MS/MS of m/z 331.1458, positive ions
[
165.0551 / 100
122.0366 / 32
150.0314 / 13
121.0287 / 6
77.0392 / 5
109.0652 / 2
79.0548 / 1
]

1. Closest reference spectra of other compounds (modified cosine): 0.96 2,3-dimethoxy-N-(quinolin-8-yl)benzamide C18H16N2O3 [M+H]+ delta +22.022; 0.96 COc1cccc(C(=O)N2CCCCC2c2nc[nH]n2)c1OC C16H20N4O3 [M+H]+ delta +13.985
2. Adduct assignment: [M+H]+
3. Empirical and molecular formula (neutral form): C18H19FN2O3
4. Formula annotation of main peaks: 165.0551 C9H9O3+; 150.0314 C8H6O3+; 122.0366 C7H6O2+
5. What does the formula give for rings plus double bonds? 10
6. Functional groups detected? amide, methoxy, aniline nitrogen, benzene ring, aryl fluoride
7. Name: N-[2-(cyclopropylamino)-4-fluorophenyl]-2,3-dimethoxybenzamide
8. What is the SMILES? COc1cccc(C(=O)Nc2ccc(F)cc2NC2CC2)c1OC
9. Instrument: Bruker timsTOF Pro 2
10. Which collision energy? 40 eV
11. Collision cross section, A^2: 176.4
